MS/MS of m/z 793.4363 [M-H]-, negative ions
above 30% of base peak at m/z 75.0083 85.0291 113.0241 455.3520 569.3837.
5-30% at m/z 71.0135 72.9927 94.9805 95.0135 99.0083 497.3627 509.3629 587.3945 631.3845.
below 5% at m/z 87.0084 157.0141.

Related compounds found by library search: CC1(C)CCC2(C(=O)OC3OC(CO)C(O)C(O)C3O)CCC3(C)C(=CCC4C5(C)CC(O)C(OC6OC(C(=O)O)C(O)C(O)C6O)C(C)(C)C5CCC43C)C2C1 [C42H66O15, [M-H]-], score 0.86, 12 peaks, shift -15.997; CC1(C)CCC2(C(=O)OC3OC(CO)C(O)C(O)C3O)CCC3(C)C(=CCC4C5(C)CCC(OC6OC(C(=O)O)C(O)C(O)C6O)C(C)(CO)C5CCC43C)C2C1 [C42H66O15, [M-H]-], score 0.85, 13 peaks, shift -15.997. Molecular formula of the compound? C42H66O14. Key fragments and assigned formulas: 569.3837 C35H53O6-, 85.0291 C4H5O2-, 75.0083 C2H3O3-. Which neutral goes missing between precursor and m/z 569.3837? C7H12O8. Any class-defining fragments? 113.0241 = hexuronic-acid or hexose ring fragment. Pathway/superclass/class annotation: Terpenoids; Triterpenoids. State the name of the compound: Wedelin. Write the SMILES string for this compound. CC1(C)CCC2(C(=O)OC3OC(CO)C(O)C(O)C3O)CCC3(C)C(=CCC4C5(C)CCC(OC6OC(C(=O)O)C(O)C(O)C6O)C(C)(C)C5CCC43C)C2C1. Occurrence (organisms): Panax japonicus, Chenopodium quinoa and 4 more. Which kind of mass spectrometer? Orbitrap ID-X. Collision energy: NCE 60.
